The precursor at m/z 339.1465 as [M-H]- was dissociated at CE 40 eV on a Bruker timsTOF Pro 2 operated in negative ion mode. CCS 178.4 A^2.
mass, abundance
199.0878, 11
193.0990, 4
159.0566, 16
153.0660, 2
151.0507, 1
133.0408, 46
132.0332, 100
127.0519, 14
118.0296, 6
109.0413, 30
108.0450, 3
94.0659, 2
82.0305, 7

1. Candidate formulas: C18H20N4O3 (+0.7 ppm), C11H26ClN6O2P (-1.7 ppm), C13H29ClN4S2 (+4.6 ppm), C14H26ClFN2O4 (-8.0 ppm); 51 CHNOPSFCl formulas within 10 ppm
2. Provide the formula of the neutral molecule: C18H20N4O3
3. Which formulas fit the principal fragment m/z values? 133.0408 C7H5N2O-; 132.0332 C7H4N2O-; 109.0413 C5H5N2O-
4. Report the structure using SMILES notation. O=C1CCC(C(=O)NC2CC3(C2)CC3Nc2nc3ccccc3o2)N1
